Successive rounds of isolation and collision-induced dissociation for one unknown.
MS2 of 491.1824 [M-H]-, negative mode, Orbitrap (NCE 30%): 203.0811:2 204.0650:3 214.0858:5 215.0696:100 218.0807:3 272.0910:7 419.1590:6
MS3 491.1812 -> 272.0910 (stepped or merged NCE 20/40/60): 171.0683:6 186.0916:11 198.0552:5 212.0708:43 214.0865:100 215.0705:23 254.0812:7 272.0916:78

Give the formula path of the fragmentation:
C27H27N2O7- -(C12H13NO3)-> C15H14NO4-
Question: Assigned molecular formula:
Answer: C27H28N2O7
Question: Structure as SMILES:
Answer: Cc1cc(OCC(=O)NC(Cc2ccccc2)C(=O)NCCC(=O)O)c2c3c(c(=O)oc2c1)CCC3
Question: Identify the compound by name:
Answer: EiM07-17368
